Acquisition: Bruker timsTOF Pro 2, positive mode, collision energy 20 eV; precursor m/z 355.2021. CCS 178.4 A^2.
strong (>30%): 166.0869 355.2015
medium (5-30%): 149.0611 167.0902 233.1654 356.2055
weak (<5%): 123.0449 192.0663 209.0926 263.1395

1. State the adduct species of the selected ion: [M+H]+
2. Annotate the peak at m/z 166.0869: C9H12NO2+
3. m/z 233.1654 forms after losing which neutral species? C7H6O2
4. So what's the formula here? C21H26N2O3
5. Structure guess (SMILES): CC(C)(CNC(=O)N1CCOc2cc(O)ccc2C1)c1ccccc1C
